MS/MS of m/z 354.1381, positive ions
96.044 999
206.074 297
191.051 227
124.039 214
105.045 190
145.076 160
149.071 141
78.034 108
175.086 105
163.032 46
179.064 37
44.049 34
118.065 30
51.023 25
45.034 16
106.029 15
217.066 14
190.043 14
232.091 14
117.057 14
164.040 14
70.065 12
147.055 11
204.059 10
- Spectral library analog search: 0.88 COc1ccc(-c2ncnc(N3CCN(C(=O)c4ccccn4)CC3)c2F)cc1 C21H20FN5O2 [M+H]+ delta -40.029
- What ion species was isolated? [M+H]+
- State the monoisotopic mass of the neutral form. 353.1310
- So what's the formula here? C18H19N5OS
- What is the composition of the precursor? C18H20N5OS+
- SMILES: CCc1cc2c(N3CCN(C(=O)c4ccccn4)CC3)ncnc2s1
- Instrument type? Orbitrap ID-X
- Collision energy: 60% (normalized)
